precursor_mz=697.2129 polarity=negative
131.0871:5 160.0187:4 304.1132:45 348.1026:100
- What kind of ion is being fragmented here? [2M-H]-
- Molecular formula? C16H19N3O4S
- Ion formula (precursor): C32H37N6O8S2-
- Annotated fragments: 348.1026 C16H18N3O4S-, 160.0187 C4H6N3O2S-, 131.0871 C10H11-
- Unsaturation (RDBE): 9
- Molecular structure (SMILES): Cc1cccc(C2CN(S(=O)(=O)c3cnn(C)c3)CC2C(=O)O)c1
- Instrument: Bruker timsTOF Pro 2
- Energy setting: 40 eV
- Collision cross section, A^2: 242.3
